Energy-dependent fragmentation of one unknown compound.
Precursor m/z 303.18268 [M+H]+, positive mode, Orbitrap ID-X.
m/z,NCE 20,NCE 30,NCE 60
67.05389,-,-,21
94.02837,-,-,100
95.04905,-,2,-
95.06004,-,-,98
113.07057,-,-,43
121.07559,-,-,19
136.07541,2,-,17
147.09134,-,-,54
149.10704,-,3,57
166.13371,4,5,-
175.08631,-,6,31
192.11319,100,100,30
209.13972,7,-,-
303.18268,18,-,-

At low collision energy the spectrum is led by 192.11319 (C10H14N3O+); at high energy, 94.02837 (C5H4NO+) takes over.
Determine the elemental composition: C16H22N4O2. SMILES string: Cc1cc(C2CCCN(C(=O)NCCc3ccco3)C2)n[nH]1.
